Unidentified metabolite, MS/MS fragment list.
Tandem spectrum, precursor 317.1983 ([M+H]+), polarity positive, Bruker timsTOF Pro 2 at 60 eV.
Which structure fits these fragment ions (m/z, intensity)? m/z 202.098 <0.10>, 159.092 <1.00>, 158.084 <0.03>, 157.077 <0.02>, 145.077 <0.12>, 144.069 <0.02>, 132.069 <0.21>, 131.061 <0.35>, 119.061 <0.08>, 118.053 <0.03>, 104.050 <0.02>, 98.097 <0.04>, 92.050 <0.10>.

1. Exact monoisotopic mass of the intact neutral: 316.1899
2. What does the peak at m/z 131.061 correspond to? C8H7N2+
3. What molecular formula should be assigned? C17H24N4O2
4. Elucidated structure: CC1(O)CCN(C(=O)NCCCc2nc3ccccc3[nH]2)CC1
